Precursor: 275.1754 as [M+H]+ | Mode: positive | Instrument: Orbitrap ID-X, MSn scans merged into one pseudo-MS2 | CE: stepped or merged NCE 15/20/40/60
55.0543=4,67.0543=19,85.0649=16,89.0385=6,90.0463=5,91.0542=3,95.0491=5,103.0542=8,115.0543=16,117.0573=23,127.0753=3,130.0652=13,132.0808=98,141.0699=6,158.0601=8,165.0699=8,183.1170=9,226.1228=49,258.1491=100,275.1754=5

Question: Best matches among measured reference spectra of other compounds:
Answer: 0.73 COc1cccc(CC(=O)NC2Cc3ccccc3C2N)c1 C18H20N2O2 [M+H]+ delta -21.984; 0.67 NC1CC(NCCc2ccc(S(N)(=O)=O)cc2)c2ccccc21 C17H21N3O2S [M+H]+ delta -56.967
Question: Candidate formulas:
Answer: C16H22N2O2 (0.0 ppm), C11H23ClN6 (+3.1 ppm), C11H22F4N2O (+4.7 ppm); 5 CHNOPSFCl formulas within 5 ppm
Question: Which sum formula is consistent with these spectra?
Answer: C16H22N2O2
Question: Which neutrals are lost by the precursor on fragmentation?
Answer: H3N (ammonia) to 258.1491
Question: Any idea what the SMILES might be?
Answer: COC1(CC(=O)NC2Cc3ccccc3C2N)CCC1
